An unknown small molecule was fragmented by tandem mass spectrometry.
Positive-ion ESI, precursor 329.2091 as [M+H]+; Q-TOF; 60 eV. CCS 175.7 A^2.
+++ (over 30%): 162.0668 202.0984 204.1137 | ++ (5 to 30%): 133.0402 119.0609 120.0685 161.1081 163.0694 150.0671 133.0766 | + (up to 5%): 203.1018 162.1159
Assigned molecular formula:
C17H24N6O
Structure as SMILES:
CN(Cc1cnn(C)c1)C(=O)NCc1ccc(N2CCCC2)nc1
